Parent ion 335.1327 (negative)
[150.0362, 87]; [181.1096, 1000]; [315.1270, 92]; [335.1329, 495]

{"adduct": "[M-H]-", "candidate_formulas": "C16H18F2N4O2 (+0.6 ppm), C8H22F2N6O4S (+2.5 ppm), C9H23F2N4O5P (+7.6 ppm), C18H21FO5 (+8.0 ppm); 56 CHNOPSFCl formulas within 10 ppm", "formula": "C16H18F2N4O2", "smiles": "Cc1nnc(C2OCCC2CNC(=O)Cc2ccc(F)cc2F)[nH]1", "name": "2-(2,4-difluorophenyl)-N-{[(2S,3S)-2-(5-methyl-4H-1,2,4-triazol-3-yl)oxolan-3-yl]methyl}acetamide", "instrument": "Bruker timsTOF Pro 2", "collision_energy": "20 eV", "ccs": "175.0"}
